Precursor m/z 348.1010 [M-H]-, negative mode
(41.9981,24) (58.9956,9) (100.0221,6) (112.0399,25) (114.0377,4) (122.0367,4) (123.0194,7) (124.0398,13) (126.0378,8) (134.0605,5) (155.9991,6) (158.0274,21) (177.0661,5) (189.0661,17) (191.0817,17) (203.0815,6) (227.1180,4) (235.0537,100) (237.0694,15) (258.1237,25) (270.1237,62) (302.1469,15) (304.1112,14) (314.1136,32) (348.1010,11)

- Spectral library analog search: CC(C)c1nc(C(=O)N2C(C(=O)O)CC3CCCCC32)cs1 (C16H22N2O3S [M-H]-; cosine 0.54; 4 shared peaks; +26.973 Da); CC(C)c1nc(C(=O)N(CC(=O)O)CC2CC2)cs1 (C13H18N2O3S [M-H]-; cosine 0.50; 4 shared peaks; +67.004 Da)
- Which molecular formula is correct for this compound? C16H19N3O4S
- Top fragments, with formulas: 314.1136 C16H16N3O4-; 270.1237 C15H16N3O2-; 258.1237 C14H16N3O2-; 235.0537 C11H11N2O2S-; 189.0661 C10H9N2O2-; 158.0274 C6H8NO2S-; 112.0399 C5H6NO2-; 41.9981 CNO-
- Any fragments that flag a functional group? 41.9981 = cyanate
- Suggested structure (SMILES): CC1=C(C(=O)O)N2C(=O)C(NC(=O)C(N)C3=CCC=CC3)C2SC1
- What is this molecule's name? cephradine
- Instrument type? Orbitrap ID-X
- Energy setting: NCE 15/20/60 merged
